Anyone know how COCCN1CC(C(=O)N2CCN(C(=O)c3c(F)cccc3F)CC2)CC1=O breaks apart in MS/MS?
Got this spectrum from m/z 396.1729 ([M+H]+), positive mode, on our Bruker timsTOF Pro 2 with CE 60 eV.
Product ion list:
abundant at m/z 110.061 141.016.
less abundant at m/z 82.066 88.076 113.020 184.058 210.074.
low abundance at m/z 227.100.
CCS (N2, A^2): 183.6
